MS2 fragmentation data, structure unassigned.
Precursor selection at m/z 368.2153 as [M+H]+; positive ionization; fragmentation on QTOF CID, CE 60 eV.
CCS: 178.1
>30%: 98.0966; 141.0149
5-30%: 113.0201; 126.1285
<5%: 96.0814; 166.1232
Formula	C19H27F2N3O2
Groups	amide; tertiary amine; benzene ring; piperidine; aryl fluoride
Smiles	CN(C)CC1CCN(C(=O)CCCNC(=O)c2ccc(F)cc2F)CC1
Name	N-(4-{4-[(dimethylamino)methyl]piperidin-1-yl}-4-oxobutyl)-2,4-difluorobenzamide
